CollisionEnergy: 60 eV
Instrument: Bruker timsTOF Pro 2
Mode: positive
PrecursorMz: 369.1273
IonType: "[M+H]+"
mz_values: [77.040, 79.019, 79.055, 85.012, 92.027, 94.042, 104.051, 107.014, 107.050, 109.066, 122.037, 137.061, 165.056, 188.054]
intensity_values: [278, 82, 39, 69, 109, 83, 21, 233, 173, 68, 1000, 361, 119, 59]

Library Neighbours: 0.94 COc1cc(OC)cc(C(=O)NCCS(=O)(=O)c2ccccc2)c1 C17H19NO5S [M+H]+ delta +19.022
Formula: C20H20N2O3S
Fragments: 165.056 C9H9O3+; 137.061 C8H9O2+; 122.037 C7H6O2+; 107.050 C7H7O+; 77.040 C6H5+
Diagnostic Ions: 77.040 = phenyl
Smiles: COc1cc(OC)cc(C(=O)NCCc2csc(-c3ccccc3)n2)c1
Name: 3,5-dimethoxy-N-[2-(2-phenyl-1,3-thiazol-4-yl)ethyl]benzamide
